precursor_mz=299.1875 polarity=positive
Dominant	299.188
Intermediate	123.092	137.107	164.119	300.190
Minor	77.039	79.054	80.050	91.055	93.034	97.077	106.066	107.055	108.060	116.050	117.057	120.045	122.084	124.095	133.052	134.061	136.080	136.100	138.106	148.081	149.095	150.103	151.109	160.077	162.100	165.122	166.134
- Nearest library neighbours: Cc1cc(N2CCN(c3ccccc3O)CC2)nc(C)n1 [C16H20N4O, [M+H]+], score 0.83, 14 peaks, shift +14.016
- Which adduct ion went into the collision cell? [M+H]+
- Formula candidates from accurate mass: C14H23FN4O2 (-0.9 ppm), C17H22N4O (+2.9 ppm), C14H26N4OS (-8.4 ppm); 16 CHNOPSFCl formulas within 10 ppm
- Which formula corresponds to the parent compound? C17H22N4O
- Main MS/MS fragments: 166.134 C9H16N3+; 164.119 C9H14N3+; 150.103 C8H12N3+; 137.107 C8H13N2+; 123.092 C7H11N2+; 120.045 C7H6NO+; 106.066 C7H8N+
- Proposed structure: CCc1cc(N2CCN(c3ccc(O)cc3)CC2)nc(C)n1
- What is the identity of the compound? 4-[4-(6-ethyl-2-methylpyrimidin-4-yl)piperazin-1-yl]phenol
- Instrument: Bruker timsTOF Pro 2
- Energy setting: 20/40/60 eV combined
- Collision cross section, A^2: 180.4
